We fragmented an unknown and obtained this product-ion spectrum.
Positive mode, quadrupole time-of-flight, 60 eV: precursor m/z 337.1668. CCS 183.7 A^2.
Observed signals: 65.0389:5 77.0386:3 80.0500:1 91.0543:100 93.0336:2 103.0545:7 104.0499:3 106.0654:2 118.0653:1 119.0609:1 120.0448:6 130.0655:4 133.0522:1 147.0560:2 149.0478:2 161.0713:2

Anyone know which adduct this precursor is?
[M+H]+
Formula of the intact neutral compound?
C19H20N4O2
Name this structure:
1-benzyl-N-(2-propoxyphenyl)-1H-1,2,3-triazole-4-carboxamide
Best-matching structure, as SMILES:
c1cccc(NC(=O)c2cn(Cc3ccccc3)nn2)c1OCCC
